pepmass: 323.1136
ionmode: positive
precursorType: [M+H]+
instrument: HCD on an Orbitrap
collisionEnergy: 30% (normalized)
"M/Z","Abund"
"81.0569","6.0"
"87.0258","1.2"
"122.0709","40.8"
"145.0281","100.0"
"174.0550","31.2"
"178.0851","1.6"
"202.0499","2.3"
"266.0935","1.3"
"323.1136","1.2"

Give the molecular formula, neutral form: C17H14N4O3. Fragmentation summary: 174.0550 C10H8NO2+, 145.0281 C9H5O2+, 122.0709 C6H8N3+, 81.0569 C5H7N+. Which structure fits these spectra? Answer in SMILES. Cn1cccc1-c1noc(CNC(=O)c2cc3ccccc3o2)n1.
